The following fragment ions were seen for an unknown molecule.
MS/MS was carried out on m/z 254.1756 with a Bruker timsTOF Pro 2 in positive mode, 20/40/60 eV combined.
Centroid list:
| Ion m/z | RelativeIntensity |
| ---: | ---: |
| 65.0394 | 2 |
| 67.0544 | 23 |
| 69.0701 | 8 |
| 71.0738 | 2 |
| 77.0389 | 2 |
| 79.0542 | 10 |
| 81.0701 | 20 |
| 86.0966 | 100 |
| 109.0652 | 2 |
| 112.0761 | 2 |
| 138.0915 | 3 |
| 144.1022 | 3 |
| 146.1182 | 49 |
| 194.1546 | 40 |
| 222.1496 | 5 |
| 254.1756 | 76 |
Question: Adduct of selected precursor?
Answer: [M+H]+
Question: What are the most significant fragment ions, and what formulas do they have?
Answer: 222.1496 C13H20NO2+, 194.1546 C12H20NO+, 146.1182 C7H16NO2+, 86.0966 C5H12N+, 81.0701 C6H9+, 79.0542 C6H7+, 69.0701 C5H9+, 67.0544 C5H7+
Question: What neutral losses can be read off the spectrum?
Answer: CH4O (methanol) to 222.1496
Question: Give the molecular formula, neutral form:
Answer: C14H23NO3
Question: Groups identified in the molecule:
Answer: ester; amide; methoxy
Question: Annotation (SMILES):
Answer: COC(=O)C(NC(=O)CC1C=CCC1)C(C)(C)C
